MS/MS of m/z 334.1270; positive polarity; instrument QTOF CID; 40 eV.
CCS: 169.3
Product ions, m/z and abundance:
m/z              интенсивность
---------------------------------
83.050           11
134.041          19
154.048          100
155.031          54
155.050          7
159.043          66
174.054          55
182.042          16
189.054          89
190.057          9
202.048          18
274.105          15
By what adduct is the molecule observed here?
[M+H]+
PRECURSOR_FORMULA:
C15H19F3NO4+
Major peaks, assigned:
274.105 C13H15F3NO2+; 202.048 C9H7F3NO+; 189.054 C11H9O3+; 182.042 C9H6F2NO+; 174.054 C8H7F3N+; 159.043 C8H6F3+; 83.050 C5H7O+
What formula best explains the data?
C15H18F3NO4
From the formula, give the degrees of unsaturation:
6
Q: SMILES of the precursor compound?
O1CCC(NC(=O)C(OC)c2ccccc2C(F)(F)F)C(O)C1
